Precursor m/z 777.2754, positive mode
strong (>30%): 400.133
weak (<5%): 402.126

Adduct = [2M+Na]+
Formula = C19H19N7S
Instrument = Bruker timsTOF Pro 2
Collision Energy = 20/40/60 eV combined
Ccs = 285.4
